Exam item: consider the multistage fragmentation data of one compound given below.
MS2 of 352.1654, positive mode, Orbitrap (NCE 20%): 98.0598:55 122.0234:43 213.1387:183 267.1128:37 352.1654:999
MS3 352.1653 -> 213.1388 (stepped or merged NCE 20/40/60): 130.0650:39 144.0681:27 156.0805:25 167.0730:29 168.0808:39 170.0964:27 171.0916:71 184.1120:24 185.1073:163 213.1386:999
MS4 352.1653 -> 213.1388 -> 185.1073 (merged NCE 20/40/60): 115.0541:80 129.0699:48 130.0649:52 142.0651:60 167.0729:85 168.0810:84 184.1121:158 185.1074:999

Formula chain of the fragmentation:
C20H22N3O3+ -(C6H5NO3)-> C14H17N2+ -(C2H4)-> C12H13N2+
{"adduct": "[M+H]+", "formula": "C20H21N3O3", "smiles": "c1cc(C(=O)N2CC(CCN3CCCC3=O)c3ccccc32)cc(=O)[nH]1"}
